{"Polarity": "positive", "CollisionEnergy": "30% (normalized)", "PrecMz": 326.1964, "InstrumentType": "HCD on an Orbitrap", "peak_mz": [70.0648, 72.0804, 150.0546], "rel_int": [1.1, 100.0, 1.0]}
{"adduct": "[M+H]+", "candidate_formulas": "C13H23F4N5 (+0.5 ppm), C10H27N7O3S (-1.5 ppm), C14H28FNO6 (-2.9 ppm), C18H23N5O (-3.5 ppm); 11 CHNOPSFCl formulas within 5 ppm", "formula": "C18H23N5O", "fragments": "72.0804 C4H10N+", "smiles": "CN(C)CCn1cnc2cc(NC(=O)CCn3cccc3)ccc21"}
